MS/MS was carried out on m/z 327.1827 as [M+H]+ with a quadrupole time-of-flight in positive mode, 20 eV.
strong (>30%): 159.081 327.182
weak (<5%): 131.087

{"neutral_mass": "326.1743", "formula": "C18H22N4O2", "precursor_ion": "C18H23N4O2+", "groups": "amide; benzene ring; piperidine", "smiles": "C1CCC(c2nc(=O)[nH][nH]2)N(C(=O)c2ccc3c(c2)CCCC3)C1", "name": "5-[1-(5,6,7,8-tetrahydronaphthalene-2-carbonyl)piperidin-2-yl]-2,3-dihydro-1H-1,2,4-triazol-3-one"}
